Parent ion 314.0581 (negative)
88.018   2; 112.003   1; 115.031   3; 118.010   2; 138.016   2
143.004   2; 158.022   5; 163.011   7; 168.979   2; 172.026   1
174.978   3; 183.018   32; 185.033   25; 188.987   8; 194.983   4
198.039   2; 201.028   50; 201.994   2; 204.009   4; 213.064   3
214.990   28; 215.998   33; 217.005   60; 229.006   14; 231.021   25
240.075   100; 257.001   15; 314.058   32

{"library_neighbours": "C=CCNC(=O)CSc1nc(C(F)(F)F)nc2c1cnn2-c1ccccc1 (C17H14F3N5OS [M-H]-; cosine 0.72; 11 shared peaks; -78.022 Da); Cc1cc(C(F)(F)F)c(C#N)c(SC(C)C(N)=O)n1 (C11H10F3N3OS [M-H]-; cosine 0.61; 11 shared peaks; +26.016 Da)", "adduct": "[M-H]-", "formula": "C13H12F3N3OS", "precursor_ion": "C13H11F3N3OS-", "smiles": "C1CC1NC(=O)CSc1nc(C)cc(C(F)(F)F)c1C#N", "name": "2-{[3-cyano-6-methyl-4-(trifluoromethyl)pyridin-2-yl]sulfanyl}-N-cyclopropylacetamide", "instrument": "Bruker timsTOF Pro 2", "collision_energy": "stepped 20/40/60 eV", "ccs": "162.9"}
